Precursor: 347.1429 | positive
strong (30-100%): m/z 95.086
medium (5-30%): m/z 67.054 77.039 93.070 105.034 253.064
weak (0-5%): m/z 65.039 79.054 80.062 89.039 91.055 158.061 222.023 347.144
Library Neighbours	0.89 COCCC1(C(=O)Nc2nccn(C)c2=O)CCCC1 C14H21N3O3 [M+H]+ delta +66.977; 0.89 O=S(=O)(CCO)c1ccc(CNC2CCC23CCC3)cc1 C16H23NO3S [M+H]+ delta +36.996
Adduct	[M+H]+
Candidate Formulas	C10H24ClFN6O2S (+0.6 ppm), C18H22N2O3S (+1.5 ppm), C19H23O4P (+6.4 ppm), C15H26N2O3S2 (-8.3 ppm); 78 CHNOPSFCl formulas within 10 ppm
Formula	C18H22N2O3S
Diagnostic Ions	77.039 = phenyl
Name	N-(dicyclopropylmethyl)-N,2-dimethyl-5-phenyl-1,3-oxazole-4-sulfonamide
Smiles	Cc1nc(S(=O)(=O)N(C)C(C2CC2)C2CC2)c(-c2ccccc2)o1
Instrument	Bruker timsTOF Pro 2
Collision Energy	stepped 20/40/60 eV
Ccs	177.2
